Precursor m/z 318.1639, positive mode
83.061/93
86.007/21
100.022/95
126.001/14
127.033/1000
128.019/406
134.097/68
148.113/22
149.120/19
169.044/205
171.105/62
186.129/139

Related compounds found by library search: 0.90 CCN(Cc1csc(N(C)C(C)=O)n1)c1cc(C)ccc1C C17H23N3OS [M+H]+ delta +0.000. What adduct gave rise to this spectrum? [M+H]+. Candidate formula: C17H23N3OS. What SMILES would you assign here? CCN(Cc1csc(N(C)C(C)=O)n1)c1cc(C)cc(C)c1. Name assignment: N-(4-{[(3,5-dimethylphenyl)(ethyl)amino]methyl}-1,3-thiazol-2-yl)-N-methylacetamide. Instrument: Bruker timsTOF Pro 2. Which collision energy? 40 eV. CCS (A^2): 178.7.
